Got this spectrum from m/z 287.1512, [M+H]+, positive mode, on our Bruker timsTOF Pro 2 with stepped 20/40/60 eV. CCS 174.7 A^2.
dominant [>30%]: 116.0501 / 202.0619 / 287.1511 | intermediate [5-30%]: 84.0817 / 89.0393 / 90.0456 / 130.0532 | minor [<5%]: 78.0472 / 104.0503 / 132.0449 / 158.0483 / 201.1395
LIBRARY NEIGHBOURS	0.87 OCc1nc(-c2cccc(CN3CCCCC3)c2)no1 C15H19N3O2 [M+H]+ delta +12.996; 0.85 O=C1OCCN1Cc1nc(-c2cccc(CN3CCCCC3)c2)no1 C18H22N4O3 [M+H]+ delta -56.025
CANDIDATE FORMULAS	C12H19FN4O3 (-0.7 ppm), C8H18N10S (+0.9 ppm), C7H20ClFN8O (+2.3 ppm), C15H18N4O2 (+3.3 ppm); 22 CHNOPSFCl formulas within 10 ppm
FORMULA	C15H18N4O2
GROUPS	amide; tertiary amine; benzene ring; piperidine
SMILES	C1CCCN(Cc2cccc(-c3noc(C(N)=O)n3)c2)C1
